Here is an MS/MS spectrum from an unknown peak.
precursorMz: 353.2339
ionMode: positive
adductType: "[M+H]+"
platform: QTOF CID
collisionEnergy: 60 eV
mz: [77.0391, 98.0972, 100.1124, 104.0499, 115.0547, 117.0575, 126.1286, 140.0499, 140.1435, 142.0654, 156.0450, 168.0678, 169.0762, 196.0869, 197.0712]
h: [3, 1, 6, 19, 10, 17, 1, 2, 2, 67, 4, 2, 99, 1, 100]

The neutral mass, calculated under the [M+H]+ assumption, is 353.2339 - 1.0073 = 352.2266 Da.
Neutral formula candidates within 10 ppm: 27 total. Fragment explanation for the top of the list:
C13H30ClFN8 +0.1 ppm, 39%
C21H28N4O +0.9 ppm, 98%
C11H26F2N10O +2.0 ppm, 38%
C19H33N2O2P -3.8 ppm, 18%
C14H25FN10 +5.3 ppm, 37%
Chosen: C21H28N4O. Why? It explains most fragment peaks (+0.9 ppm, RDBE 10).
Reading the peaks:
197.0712 C12H9N2O+, loss of C9H20N2
169.0762 C11H9N2+, loss of C10H20N2O
100.1124 C6H14N+, loss of C15H15N3O
77.0391 C6H5+, loss of C15H24N4O; phenyl
Substructure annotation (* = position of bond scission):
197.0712 *C(=O)c1cnc(-c2ccccc2)nc1C
169.0762 *c1cnc(-c2ccccc2)nc1C
100.1124 *N1CCC(C)CC1
77.0391 *c1ccccc1
Note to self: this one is c1nc(-c2ccccc2)nc(C)c1C(=O)NCC(C)N1CCC(C)CC1, C21H28N4O.
